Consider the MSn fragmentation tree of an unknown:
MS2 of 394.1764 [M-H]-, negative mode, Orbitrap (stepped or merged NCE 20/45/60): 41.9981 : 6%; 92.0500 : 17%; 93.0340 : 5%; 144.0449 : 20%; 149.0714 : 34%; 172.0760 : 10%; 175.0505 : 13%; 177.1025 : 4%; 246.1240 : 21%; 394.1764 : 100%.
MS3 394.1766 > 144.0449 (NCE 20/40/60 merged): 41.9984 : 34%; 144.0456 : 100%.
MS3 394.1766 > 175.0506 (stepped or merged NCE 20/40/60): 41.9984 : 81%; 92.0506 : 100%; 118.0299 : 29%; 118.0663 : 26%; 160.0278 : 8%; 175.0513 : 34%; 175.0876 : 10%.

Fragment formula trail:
C22H24N3O4- -(C13H18N2O3)-> C9H6NO-
C22H24N3O4- -(C13H17NO2)-> C9H7N2O2-
formula	C22H25N3O4
smiles	CCOc1ccccc1C(=O)N1CCCC1C(=O)Nc1cccc(C(=O)NC)c1
